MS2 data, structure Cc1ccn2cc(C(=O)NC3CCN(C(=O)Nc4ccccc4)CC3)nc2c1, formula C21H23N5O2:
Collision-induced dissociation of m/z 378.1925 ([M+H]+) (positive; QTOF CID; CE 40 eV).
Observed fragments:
#;mass;height
1;84.081;8
2;131.061;2
3;158.072;59
4;159.056;100
5;176.082;14
6;242.130;3
7;257.103;5
8;285.135;17
